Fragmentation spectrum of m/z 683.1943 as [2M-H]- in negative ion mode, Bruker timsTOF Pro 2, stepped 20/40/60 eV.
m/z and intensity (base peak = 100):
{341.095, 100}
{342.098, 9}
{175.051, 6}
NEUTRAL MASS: 342.1016
PRECURSOR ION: C36H29F2N4O8-
FRAGMENTS: 175.051 C9H7N2O2-
FORMULA: C18H15FN2O4
RDBE: 12
GROUPS: carboxylic acid; amide; benzene ring; pyridine; furan; aryl fluoride
SMILES: Cc1ccc2oc(C(=O)NC(CC(=O)O)c3ccc(F)cc3)cc2n1
